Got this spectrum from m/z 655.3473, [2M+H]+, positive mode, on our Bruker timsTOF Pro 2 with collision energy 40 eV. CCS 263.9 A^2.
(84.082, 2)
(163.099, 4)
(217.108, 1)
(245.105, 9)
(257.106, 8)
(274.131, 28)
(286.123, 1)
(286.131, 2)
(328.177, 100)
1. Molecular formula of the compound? C17H21N5O2
2. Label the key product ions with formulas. 328.177 C17H22N5O2+, 274.131 C13H16N5O2+, 245.105 C12H13N4O2+, 163.099 C8H11N4+
3. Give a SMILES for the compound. C1C(=O)N(CC2CC2)CC1C(=O)Nc1cnc2c(c1)c(C)nn2C
